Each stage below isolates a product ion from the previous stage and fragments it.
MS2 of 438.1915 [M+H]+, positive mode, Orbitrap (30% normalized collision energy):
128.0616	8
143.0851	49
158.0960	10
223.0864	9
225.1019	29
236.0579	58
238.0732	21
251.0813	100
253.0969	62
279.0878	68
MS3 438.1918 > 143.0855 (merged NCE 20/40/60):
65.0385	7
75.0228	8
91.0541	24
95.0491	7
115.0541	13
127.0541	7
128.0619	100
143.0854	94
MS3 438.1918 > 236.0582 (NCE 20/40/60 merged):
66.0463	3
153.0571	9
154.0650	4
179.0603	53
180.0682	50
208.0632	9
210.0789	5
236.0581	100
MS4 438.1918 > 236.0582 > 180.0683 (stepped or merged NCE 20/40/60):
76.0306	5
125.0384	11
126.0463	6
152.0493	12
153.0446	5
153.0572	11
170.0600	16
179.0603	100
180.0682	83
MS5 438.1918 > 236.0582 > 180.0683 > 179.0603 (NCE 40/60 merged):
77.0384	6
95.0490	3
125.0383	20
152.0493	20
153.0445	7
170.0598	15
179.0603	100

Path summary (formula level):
C26H24N5O2+ -(C15H13N5O2)-> C11H11+
Formula: C26H23N5O2
Smiles: n1(-c2ccccc2OC)nnc(C(=O)N2CC=C(c3ccccc3)CC2)c1-c1ccccn1
